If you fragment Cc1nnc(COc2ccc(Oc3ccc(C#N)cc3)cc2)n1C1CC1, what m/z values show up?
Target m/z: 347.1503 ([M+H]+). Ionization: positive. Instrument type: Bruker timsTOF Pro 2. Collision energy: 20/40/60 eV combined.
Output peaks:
    78.0342[27]
    81.0452[50]
    95.0610[51]
    97.0641[50]
    110.0721[45]
    122.0721[999]
    136.0877[691]
    137.0950[566]
    347.1504[518]
Ion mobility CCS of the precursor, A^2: 198.1
